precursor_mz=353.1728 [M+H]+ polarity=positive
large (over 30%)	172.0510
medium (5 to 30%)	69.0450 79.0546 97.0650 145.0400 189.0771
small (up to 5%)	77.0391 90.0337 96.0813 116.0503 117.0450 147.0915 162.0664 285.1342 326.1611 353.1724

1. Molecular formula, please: C18H20N6O2
2. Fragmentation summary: 285.1342 C15H17N4O2+, 189.0771 C9H9N4O+, 172.0510 C9H6N3O+, 145.0400 C8H5N2O+, 117.0450 C7H5N2+, 97.0650 C6H9O+, 79.0546 C6H7+, 69.0450 C3H5N2+
3. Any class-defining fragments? 77.0391 = phenyl
4. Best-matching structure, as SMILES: O=C(NC1CC(Cn2ccnc2)CC1O)c1ccc(-n2cnnc2)cc1
5. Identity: rac-N-[(1R,2R)-2-hydroxy-4-[(1H-imidazol-1-yl)methyl]cyclopentyl]-4-(4H-1,2,4-triazol-4-yl)benzamide
6. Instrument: Bruker timsTOF Pro 2
7. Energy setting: 40 eV
8. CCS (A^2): 198.6
